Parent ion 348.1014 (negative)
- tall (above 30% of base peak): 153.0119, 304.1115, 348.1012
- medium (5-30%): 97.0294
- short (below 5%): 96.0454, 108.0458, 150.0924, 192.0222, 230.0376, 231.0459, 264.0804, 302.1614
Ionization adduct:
[M-H]-
Monoisotopic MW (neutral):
349.1081
Which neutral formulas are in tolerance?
C18H20ClNO4 (+1.7 ppm), C16H22ClF2NOS (+2.3 ppm), C16H16FN3O5 (+3.7 ppm), C12H18F2N5O3P (-8.2 ppm), C13H18ClF2N5O2 (-8.7 ppm); 87 CHNOPSFCl formulas within 10 ppm
State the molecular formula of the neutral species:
C18H20ClNO4
Give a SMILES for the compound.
CC1(C)COC(c2cccc(Cl)c2)CN1Cc1ccc(C(=O)O)o1
Instrument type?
Bruker timsTOF Pro 2
CE:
stepped 20/40/60 eV
Collision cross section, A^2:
186.7
